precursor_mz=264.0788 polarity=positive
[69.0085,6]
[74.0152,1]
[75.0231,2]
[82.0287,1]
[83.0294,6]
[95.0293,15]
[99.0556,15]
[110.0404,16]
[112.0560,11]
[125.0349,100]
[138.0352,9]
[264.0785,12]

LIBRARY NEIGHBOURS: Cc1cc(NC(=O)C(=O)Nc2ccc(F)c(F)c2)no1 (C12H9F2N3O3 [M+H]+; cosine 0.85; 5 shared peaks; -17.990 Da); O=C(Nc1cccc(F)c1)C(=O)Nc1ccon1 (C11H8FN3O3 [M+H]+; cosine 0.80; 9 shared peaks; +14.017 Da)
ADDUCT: [M+H]+
FORMULA: C12H10FN3O3
RDBE: 9
SMILES: Cc1conc1NC(=O)C(=O)Nc1cccc(F)c1
INSTRUMENT: Bruker timsTOF Pro 2
COLLISION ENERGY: stepped 20/40/60 eV
CCS: 160.0
